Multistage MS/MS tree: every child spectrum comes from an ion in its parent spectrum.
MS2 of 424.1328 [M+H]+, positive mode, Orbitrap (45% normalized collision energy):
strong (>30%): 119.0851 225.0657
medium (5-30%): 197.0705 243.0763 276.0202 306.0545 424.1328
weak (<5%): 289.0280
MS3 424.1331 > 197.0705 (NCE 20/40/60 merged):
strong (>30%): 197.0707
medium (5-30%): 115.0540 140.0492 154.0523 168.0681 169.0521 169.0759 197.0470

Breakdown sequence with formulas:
C22H22N3O4S+ -(C10H13NO3S)-> C12H9N2O+
1. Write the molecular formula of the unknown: C22H21N3O4S
2. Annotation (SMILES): Cc1ccc(CNS(=O)(=O)c2ccc3c(c2)C(=O)N(C)c2ncccc2O3)cc1C
